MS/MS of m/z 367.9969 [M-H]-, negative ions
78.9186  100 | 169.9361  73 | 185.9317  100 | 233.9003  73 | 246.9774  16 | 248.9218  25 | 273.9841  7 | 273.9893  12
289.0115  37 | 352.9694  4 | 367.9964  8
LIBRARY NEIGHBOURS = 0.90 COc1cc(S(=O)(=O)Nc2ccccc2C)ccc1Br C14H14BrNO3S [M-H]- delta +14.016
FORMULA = C15H16BrNO3S
FRAGMENTS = 248.9218 C7H6BrO3S-; 169.9361 C6H3BrO-; 78.9186 Br-
SMILES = CCc1ccccc1NS(=O)(=O)c1ccc(Br)c(OC)c1
NAME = 4-bromo-N-(2-ethylphenyl)-3-methoxybenzene-1-sulfonamide
INSTRUMENT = Bruker timsTOF Pro 2
COLLISION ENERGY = 40 eV
CCS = 175.2
